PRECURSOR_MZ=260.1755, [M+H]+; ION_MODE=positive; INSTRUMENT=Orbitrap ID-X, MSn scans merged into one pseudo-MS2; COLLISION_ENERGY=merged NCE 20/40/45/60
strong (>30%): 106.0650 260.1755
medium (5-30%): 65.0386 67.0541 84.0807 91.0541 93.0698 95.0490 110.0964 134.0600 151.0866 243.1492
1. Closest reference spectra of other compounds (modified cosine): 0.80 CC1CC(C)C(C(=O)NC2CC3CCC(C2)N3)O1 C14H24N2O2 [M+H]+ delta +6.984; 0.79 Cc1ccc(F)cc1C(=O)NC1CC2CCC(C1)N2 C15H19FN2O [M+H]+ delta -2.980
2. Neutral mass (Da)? 259.1685
3. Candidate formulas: C15H21N3O (-0.9 ppm), C10H21F4N3 (+4.1 ppm)
4. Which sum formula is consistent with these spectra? C15H21N3O
5. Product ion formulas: 243.1492 C15H19N2O+, 151.0866 C8H11N2O+, 106.0650 C7H8N+, 93.0698 C7H9+, 91.0541 C7H7+
6. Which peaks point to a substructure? 84.0807 = tetrahydropyridinium (piperidine type)
7. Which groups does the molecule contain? amide, secondary amine, pyridine, piperidine, pyrrolidine
8. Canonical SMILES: O=C(CCc1ccncc1)NC1CC2CCC(C1)N2
